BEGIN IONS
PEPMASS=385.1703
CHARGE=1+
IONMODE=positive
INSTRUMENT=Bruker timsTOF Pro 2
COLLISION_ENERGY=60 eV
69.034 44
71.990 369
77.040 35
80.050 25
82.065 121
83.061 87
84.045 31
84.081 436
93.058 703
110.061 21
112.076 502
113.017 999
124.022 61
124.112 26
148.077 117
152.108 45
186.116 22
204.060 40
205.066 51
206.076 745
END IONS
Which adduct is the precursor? [M+H]+
Chemical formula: C20H24N4O2S
What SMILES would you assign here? Cn1ccnc1Sc1ccc(NC(=O)C2CCN(C(=O)C3CC3)CC2)cc1
